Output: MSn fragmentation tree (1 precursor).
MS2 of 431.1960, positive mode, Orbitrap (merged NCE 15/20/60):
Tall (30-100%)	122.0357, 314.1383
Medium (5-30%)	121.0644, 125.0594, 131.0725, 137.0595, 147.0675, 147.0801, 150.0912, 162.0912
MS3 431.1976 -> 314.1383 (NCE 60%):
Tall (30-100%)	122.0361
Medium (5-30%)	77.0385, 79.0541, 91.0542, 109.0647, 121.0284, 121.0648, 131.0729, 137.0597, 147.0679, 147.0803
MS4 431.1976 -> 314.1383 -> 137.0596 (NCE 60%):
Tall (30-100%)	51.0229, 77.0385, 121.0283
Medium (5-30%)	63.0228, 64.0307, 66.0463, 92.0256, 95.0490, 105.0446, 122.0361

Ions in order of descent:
C26H27N2O4+ -(C8H7N)-> C18H20NO4+ -(C10H11NO2)-> C8H9O2+
In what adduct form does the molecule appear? [M+H]+. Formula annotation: C26H26N2O4. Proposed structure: c1(OC)ccccc1OCC(=O)NCC(c1ccc(OC)cc1)c1c[nH]c2ccccc12.
